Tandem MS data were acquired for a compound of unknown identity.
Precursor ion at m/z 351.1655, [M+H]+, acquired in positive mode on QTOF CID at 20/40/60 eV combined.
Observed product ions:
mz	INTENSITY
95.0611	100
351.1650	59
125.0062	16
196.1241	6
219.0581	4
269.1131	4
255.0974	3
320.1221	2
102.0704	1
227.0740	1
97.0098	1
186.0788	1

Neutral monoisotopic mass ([M+H]+): 351.1655 - 1.0073 = 350.1582 Da
56 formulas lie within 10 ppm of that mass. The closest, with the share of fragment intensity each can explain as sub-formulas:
C17H23FN4OS +1.6 ppm, 99%
C12H18F4N8 -2.4 ppm, 98%
C15H25F2N2O3P +3.2 ppm, 99%
Both C17H23FN4OS and C15H25F2N2O3P account for the product ions equally. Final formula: C17H23FN4OS (+1.6 ppm, RDBE 8).
Sub-formulas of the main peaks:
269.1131 C13H18FN2OS+, loss of C4H6N2
219.0581 C11H11N2OS+, loss of C6H13FN2
196.1241 C10H15FN3+, loss of C7H9NOS
125.0062 C6H5OS+, loss of C11H19FN4
Putative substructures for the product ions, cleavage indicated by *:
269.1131 *CN1CC(F)CC1CN(C)C(=O)c1cscc1C
196.1241 *CC1CC(F)CN1Cc1ccnn1C
125.0062 *C(=O)c1cscc1C
Hence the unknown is Cc1cscc1C(=O)N(C)CC1CC(F)CN1Cc1ccnn1C, corresponding to C17H23FN4OS.
